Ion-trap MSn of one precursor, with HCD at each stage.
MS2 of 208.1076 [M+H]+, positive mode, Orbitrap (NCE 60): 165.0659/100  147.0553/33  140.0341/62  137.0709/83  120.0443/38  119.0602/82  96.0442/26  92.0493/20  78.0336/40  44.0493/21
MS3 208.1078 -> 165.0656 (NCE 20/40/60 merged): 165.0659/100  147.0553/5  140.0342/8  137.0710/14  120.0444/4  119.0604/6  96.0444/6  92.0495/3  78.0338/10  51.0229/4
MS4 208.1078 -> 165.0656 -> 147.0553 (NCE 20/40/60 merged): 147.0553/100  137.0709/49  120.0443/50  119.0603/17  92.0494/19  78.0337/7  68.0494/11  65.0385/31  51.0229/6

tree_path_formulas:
C10H14N3O2+ -(C2H5N)-> C8H9N2O2+ -(H2O)-> C8H7N2O+
{"formula": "C10H13N3O2", "smiles": "O=C(O)c1ccc(N2CCNCC2)nc1"}
